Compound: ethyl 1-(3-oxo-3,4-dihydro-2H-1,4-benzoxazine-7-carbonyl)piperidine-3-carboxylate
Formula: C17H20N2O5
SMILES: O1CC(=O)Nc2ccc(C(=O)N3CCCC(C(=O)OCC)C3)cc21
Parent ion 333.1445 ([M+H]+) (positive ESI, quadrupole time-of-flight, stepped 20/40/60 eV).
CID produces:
intense [above 30% of base peak]	176.0350 [C9H6NO3+]
moderate [5-30%]	92.0496 [C6H6N+] / 106.0291 [C6H4NO+] / 148.0398 [C8H6NO2+] / 287.1036 [C15H15N2O4+] / 333.1451 [C17H21N2O5+]
faint [below 5%]	78.0338 [C5H4N+] / 120.0448 [C7H6NO+] / 158.1182 [C8H16NO2+]
